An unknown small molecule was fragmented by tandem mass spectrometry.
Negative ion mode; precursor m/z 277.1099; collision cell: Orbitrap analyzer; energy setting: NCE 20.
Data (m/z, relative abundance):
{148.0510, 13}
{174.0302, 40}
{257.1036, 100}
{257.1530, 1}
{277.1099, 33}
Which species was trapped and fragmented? [M-H]-. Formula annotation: C13H15FN4O2. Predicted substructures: lactam, urea, pyridine, piperidine. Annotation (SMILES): n1cc(NC(=O)N2CCCC(F)C2)cc2c1C(=O)NC2.
